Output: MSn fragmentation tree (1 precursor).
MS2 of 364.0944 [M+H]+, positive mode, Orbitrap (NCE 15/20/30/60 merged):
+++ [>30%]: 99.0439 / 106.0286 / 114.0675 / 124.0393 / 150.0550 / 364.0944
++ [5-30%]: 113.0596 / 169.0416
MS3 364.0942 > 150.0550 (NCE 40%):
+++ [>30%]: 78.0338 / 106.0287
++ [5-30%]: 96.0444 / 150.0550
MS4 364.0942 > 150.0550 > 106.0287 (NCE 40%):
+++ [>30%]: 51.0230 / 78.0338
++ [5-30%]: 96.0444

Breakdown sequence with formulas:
C18H19ClNO5+ -(C10H11ClO3)-> C8H8NO2+ -(C2H4O)-> C6H4NO+
Question: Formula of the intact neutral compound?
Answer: C18H18ClNO5
Question: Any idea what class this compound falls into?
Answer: Phenoxyacetic acid derivatives
Question: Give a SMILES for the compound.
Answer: CC(C)(Oc1ccc(Cl)cc1)C(=O)OCCOC(=O)c1cccnc1
Question: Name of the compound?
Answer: Etofibrate
